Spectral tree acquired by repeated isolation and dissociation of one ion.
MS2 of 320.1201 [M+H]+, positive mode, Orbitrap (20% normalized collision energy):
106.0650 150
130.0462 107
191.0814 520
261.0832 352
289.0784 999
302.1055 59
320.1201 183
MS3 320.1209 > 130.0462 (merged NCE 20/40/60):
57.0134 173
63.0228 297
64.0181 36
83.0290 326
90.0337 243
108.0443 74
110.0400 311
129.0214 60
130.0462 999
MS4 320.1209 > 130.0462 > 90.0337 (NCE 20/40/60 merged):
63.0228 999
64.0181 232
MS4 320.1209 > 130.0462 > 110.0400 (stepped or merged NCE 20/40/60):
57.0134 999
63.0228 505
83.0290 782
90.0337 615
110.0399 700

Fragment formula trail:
C16H16F2N3O2+ -(C10H10N2O2)-> C6H6F2N+ -(F2H2)-> C6H4N+
C16H16F2N3O2+ -(C10H10N2O2)-> C6H6F2N+ -(FH)-> C6H5FN+
Formula: C16H15F2N3O2
Suggested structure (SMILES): CNC(=O)Cc1ccc(NC(=O)Nc2c(F)cccc2F)cc1
